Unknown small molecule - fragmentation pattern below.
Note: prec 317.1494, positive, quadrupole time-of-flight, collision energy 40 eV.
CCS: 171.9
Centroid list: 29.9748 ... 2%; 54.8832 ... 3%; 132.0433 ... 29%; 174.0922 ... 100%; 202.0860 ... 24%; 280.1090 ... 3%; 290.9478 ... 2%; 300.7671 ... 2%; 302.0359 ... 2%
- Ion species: [M+H]+
- Suggest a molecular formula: C17H20N2O4
- Substructures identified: carboxylic acid, amide, lactam, benzene ring, pyrrolidine
- Proposed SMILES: O=C1Nc2ccccc2CC1CCC(=O)N1CCCC1C(=O)O
